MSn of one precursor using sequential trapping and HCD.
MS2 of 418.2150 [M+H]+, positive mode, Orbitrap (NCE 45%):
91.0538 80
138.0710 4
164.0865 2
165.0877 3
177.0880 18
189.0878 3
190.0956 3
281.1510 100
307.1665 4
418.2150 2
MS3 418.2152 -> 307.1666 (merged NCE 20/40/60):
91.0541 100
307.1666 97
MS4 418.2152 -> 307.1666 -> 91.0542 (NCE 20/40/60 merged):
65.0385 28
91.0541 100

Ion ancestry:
C23H25FN7+ -(C6H6FN)-> C17H19N6+ -(C10H12N6)-> C7H7+
{"formula": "C23H24FN7", "smiles": "Cn1ncc2c(NCc3ccccc3)nc(N3CCN(c4ccc(F)cc4)CC3)nc21"}
